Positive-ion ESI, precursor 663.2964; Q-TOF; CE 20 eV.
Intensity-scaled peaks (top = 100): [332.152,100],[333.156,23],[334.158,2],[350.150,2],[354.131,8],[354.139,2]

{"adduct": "[2M+H]+", "formula": "C16H18FN5O2"}
